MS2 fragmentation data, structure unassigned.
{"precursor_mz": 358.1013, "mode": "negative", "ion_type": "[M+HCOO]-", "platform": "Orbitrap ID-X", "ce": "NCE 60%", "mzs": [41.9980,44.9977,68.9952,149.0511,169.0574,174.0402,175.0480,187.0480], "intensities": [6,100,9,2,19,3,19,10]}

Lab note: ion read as [M+HCOO]-, so M = 358.1013 - 44.9982 = 313.1031 Da.
Accurate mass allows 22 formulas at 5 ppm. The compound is C14H14F3N3O2 (-2.3 ppm, 8 rings plus double bonds).
Annotated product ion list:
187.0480 C8H6F3N2-, loss of C7H9NO4
175.0480 C7H6F3N2-, loss of C8H9NO4
169.0574 C8H7F2N2-, loss of C7H8FNO4
68.9952 CF3-, loss of C14H15N3O4
41.9980 CNO-, loss of C14H15F3N2O3; cyanate
Rough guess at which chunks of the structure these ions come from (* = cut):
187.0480 *Cn1nc(C(F)(F)F)cc1C1CC1
175.0480 *n1nc(C(F)(F)F)cc1C1CC1
68.9952 *C(F)(F)F
Formula C14H14F3N3O2 - structure O=C(Cn1nc(C(F)(F)F)cc1C1CC1)NCc1ccco1.
